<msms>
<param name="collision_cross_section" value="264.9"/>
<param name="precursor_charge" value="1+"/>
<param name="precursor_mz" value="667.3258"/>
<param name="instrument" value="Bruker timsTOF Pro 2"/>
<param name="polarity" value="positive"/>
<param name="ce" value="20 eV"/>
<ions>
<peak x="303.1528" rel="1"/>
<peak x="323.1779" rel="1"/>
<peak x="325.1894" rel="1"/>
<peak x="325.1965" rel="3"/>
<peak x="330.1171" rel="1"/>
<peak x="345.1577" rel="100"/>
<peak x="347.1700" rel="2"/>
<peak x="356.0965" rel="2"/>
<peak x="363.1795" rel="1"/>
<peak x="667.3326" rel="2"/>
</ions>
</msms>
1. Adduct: [2M+Na]+
2. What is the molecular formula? C20H22N2O2
3. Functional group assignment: amide, alcohol, benzene ring, pyridine, pyrrolidine
4. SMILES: c1cc(-c2cncc(C(=O)N3CCC(O)(C4CC4)C3)c2)ccc1C
5. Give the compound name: 3-cyclopropyl-1-[5-(4-methylphenyl)pyridine-3-carbonyl]pyrrolidin-3-ol
